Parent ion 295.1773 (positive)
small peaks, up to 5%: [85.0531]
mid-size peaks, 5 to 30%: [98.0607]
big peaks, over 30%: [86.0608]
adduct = [M+H]+
formula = C14H22N4O3
groups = amide; tertiary amine; morpholine
smiles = NC(=O)C1COCCN1Cc1noc(C2CCCCC2)n1
instrument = Bruker timsTOF Pro 2
collision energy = 60 eV
ccs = 173.0
